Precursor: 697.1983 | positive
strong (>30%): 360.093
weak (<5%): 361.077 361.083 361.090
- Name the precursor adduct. [2M+Na]+
- Enter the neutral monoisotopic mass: 337.1038
- Determine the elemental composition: C16H14F3N3O2
- Which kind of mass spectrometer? Bruker timsTOF Pro 2
- CE: 40 eV
- CCS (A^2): 243.0
